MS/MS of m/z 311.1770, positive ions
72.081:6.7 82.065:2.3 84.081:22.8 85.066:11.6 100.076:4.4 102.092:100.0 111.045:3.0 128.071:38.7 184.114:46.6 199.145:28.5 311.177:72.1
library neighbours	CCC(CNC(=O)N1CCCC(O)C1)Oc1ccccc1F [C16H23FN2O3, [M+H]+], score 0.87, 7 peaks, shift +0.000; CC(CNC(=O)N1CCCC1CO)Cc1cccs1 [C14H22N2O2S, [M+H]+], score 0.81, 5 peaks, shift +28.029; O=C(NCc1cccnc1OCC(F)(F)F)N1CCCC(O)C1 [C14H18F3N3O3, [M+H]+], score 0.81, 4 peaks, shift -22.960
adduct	[M+H]+
formula	C16H23FN2O3
fragments	199.145 C10H19N2O2+; 184.114 C10H15FNO+; 128.071 C6H10NO2+; 102.092 C5H12NO+; 100.076 C5H10NO+; 85.066 C5H9O+; 84.081 C5H10N+; 72.081 C4H10N+
groups	alcohol, urea, benzene ring, pyrrolidine, aryl fluoride
smiles	CCC(CNC(=O)N1CCCC1CO)Oc1ccccc1F
instrument	Bruker timsTOF Pro 2
collision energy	20/40/60 eV combined
ccs	172.3
